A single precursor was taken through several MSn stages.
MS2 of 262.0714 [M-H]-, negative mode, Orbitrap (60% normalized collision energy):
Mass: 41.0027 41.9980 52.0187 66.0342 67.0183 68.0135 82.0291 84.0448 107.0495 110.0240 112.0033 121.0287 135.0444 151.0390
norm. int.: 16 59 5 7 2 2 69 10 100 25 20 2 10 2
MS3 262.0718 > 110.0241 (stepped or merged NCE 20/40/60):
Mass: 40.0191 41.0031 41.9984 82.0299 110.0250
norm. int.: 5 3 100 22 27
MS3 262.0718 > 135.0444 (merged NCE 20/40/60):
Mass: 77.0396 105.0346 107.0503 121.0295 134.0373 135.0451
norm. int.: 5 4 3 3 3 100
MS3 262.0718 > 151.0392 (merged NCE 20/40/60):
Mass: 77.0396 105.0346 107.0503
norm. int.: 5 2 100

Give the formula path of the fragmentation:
C13H12NO5- -(C8H8O3)-> C5H4NO2-
C13H12NO5- -(C5H5NO3)-> C8H7O2-
FORMULA	C13H13NO5
SMILES	O=C(O)C1CCC(=O)N1C(=O)OCc1ccccc1
